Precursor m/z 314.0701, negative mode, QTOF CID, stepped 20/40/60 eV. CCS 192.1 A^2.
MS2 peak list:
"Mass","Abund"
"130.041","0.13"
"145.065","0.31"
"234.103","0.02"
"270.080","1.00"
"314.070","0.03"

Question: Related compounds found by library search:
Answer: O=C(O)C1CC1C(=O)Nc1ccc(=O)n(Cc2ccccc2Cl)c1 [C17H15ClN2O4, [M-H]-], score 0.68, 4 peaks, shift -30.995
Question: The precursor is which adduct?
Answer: [M-H]-
Question: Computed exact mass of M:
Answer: 315.0775
Question: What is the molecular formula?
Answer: C16H14ClN3O2
Question: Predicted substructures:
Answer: carboxylic acid, benzene ring, pyridine, pyrazole, aryl chloride
Question: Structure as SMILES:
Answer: Cc1cc(C(=O)O)c2c(C)nn(Cc3ccc(Cl)cc3)c2n1
